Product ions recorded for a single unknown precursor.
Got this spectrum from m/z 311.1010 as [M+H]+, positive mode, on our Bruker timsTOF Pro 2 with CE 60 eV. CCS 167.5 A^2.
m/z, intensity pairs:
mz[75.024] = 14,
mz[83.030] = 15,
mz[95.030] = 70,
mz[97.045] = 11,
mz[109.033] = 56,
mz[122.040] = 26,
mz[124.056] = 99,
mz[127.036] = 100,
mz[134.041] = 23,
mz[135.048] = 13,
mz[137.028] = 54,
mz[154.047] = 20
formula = C15H13F3N2O2
smiles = c1(F)ccc(N(CC(F)F)C(=O)c2cc(C3CC3)no2)cc1
name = 3-cyclopropyl-N-(2,2-difluoroethyl)-N-(4-fluorophenyl)-1,2-oxazole-5-carboxamide
